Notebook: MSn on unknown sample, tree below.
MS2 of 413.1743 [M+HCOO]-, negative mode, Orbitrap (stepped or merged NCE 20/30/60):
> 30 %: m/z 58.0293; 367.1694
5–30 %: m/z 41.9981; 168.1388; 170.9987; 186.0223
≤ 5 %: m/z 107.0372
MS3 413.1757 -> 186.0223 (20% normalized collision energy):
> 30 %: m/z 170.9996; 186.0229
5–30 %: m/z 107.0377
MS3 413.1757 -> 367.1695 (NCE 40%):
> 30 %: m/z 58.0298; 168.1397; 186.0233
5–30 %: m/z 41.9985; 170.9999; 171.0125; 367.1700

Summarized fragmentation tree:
C19H29N2O6S- -(C12H21NO3)-> C7H8NO3S-
C19H29N2O6S- -(CH2O2)-> C18H27N2O4S-
Formula	C18H28N2O4S
Smiles	COc1ccc(S(=O)(=O)NCCC(=O)NC2CCCCCCC2)cc1
